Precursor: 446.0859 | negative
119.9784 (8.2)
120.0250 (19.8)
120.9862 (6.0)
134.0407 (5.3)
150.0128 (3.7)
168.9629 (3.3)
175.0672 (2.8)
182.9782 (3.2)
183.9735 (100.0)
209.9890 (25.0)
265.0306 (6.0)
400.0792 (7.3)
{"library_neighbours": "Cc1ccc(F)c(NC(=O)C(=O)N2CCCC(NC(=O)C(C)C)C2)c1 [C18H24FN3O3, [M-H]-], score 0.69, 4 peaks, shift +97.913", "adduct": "[M+HCOO]-", "formula": "C19H17ClFN5S", "smiles": "N#Cc1cc(CN2CCC(Nc3ncnc4sc(Cl)cc34)CC2)ccc1F", "instrument": "Orbitrap ID-X", "collision_energy": "NCE 60%"}
